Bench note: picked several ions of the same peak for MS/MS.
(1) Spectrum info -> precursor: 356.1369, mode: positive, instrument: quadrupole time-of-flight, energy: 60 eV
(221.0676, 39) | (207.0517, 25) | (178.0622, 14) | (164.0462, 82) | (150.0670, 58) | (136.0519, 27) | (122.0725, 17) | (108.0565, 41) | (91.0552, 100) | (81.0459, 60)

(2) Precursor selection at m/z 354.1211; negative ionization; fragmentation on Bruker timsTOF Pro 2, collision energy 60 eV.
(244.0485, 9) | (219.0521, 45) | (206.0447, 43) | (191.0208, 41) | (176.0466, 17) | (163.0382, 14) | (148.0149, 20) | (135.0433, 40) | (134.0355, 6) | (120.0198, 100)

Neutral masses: 355.1296 from 356.1369 as [M+H]+; 355.1284 from 354.1211 as [M-H]-.
Best-fit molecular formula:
C17H17N5O4
Peak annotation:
from the [M+H]+ precursor, 221.0676 C9H9N4O3+; 207.0517 C8H7N4O3+; 91.0552 C7H7+
Translate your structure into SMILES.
Cn1c(=O)[nH]c(=O)c2nc(CCC(=O)NCc3ccccc3)c(O)nc21
